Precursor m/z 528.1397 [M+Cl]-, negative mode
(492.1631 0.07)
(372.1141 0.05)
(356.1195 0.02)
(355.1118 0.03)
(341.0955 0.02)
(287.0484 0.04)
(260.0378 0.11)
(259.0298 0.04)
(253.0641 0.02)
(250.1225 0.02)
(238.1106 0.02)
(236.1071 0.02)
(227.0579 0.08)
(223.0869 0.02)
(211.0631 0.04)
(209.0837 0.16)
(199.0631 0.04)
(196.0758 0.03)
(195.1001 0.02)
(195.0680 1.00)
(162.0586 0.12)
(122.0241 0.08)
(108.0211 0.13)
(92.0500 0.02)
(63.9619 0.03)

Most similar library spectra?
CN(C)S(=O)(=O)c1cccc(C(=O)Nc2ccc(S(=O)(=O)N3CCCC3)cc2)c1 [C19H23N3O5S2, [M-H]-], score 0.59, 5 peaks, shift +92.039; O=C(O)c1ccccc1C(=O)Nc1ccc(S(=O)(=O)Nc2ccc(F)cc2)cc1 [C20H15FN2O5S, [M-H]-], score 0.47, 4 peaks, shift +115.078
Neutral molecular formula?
C23H31N3O5S2
Proposed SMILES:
CCN(CC)S(=O)(=O)c1ccc(NC(=O)c2cccc(S(=O)(=O)N3CCC(C)CC3)c2)cc1
Best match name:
N-{4-[(diethylamino)sulfonyl]phenyl}-3-[(4-methyl-1-piperidinyl)sulfonyl]benzamide
MS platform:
Orbitrap ID-X
CE:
NCE 60%
